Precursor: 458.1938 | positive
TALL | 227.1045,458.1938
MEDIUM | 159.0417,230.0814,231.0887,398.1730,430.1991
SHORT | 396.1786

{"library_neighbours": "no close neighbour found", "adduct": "[M+H]+", "candidate_formulas": "C26H26F3NO3 (+0.1 ppm), C22H32ClNO7 (-0.5 ppm), C19H23F4N7O2 (+3.5 ppm), C16H33ClF4N3O3P (-4.1 ppm), C17H34ClFN5O2PS (+4.8 ppm); 90 CHNOPSFCl formulas within 5 ppm", "formula": "C26H26F3NO3", "fragments": "430.1991 C25H27F3NO2+, 398.1730 C24H23F3NO+, 230.0814 C13H12NO3+, 227.1045 C13H14F3+, 159.0417 C8H6F3+", "neutral_losses": "CO (carbon monoxide) to 430.1991, C2H4O2 (acetic acid) to 398.1730", "smiles": "O=C(O)CC1CCc2c1[nH]c1ccc(OCc3ccc(C4CCCC4)c(C(F)(F)F)c3)cc21", "name": "Etrasimod", "instrument": "Orbitrap ID-X", "collision_energy": "20% (normalized)"}
